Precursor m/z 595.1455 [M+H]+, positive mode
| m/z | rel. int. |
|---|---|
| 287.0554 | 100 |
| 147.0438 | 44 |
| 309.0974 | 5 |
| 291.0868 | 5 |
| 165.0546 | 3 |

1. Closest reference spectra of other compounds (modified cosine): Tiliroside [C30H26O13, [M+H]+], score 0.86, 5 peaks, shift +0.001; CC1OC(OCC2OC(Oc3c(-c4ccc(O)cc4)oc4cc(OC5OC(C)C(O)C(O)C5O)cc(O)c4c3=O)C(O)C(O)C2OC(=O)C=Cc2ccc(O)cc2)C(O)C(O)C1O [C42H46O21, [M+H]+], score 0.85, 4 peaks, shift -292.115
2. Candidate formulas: C32H21ClF2N6O2 (-0.1 ppm), C30H26O13 (+1.5 ppm), C28H28ClN6O3PS (+2.1 ppm), C18H26F4N6O10S (+2.5 ppm); 476 CHNOPSFCl formulas within 5 ppm
3. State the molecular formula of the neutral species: C30H26O13
4. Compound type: Flavonoids / Flavonoid glycosides
5. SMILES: O=C(C=Cc1ccc(O)cc1)OCC1OC(Oc2ccc3c(=O)cc(-c4ccc(O)c(O)c4)oc3c2O)C(O)C(O)C1O
6. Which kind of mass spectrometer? Orbitrap ID-X
7. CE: NCE 20%
